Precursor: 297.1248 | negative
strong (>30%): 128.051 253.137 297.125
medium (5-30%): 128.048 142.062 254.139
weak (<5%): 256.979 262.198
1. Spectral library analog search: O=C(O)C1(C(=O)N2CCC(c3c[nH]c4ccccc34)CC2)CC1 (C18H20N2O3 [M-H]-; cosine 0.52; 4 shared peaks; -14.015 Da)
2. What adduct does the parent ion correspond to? [M-H]-
3. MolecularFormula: C17H18N2O3
4. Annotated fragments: 253.137 C16H17N2O-; 128.051 C9H6N-; 128.048 C6H8O3-
5. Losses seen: CO2 (carbon dioxide) to 253.137
6. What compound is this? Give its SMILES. CC1CCC(C(=O)O)CN1C(=O)c1cccc2cccnc12
7. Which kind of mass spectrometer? Bruker timsTOF Pro 2
8. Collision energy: 20/40/60 eV combined
9. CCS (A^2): 182.4
